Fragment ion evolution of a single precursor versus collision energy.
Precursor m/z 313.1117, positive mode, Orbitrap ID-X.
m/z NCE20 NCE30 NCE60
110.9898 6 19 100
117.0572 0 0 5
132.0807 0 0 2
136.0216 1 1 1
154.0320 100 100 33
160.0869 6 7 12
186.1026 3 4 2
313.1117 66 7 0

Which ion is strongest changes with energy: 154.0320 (C7H8NOS+) at the low end, 110.9898 (C5H3OS+) at the high end.
adduct	[M+H]+
formula	C16H16N4OS
smiles	c1(-c2cc(C)n(CCNC(=O)c3ccsc3)n2)cccnc1
